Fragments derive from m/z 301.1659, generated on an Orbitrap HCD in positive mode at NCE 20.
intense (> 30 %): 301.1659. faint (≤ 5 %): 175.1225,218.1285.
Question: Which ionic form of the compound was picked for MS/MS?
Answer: [M+H]+
Question: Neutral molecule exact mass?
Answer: 300.1586
Question: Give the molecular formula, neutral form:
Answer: C16H20N4O2
Question: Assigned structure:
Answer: Cc1cc(C(=O)NCC2CCN(c3ccccn3)CC2)no1
